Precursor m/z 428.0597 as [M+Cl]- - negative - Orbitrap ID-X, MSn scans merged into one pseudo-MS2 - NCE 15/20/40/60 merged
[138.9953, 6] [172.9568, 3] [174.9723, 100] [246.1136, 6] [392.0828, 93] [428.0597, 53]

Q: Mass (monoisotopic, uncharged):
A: 393.0898
Q: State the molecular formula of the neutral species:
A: C20H21Cl2NO3
Q: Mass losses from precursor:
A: ClH (hydrogen chloride) to 392.0828
Q: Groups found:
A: amide; alcohol; benzene ring; aryl chloride
Q: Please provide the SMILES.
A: O=C(NCC1(c2ccccc2)CCOCC1)C(O)c1cc(Cl)cc(Cl)c1
